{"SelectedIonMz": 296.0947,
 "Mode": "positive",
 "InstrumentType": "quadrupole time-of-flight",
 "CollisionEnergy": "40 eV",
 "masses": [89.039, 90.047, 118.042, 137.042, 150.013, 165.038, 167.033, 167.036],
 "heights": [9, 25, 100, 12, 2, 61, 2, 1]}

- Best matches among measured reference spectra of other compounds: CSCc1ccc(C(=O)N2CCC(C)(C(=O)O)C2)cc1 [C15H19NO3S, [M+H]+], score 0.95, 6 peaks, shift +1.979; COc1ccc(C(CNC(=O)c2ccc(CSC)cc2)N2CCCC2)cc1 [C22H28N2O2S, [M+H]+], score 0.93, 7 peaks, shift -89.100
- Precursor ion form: [M+H]+
- Determine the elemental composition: C14H17NO4S
- Which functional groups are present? carboxylic acid, amide, thioether, benzene ring, morpholine
- SMILES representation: CSCc1ccc(C(=O)N2CCOCC2C(=O)O)cc1
